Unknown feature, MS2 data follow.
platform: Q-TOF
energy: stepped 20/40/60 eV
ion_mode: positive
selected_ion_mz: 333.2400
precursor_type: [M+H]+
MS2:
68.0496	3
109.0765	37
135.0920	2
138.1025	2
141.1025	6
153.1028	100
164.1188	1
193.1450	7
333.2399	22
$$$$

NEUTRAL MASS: 332.2325
FRAGMENTS: 193.1450 C10H17N4+; 153.1028 C8H13N2O+; 141.1025 C7H13N2O+; 109.0765 C6H9N2+
FORMULA: C17H28N6O
RDBE: 7
SMILES: Cc1nn(CCO)c(C)c1CNC1CCc2nc(C(C)C)nn2C1
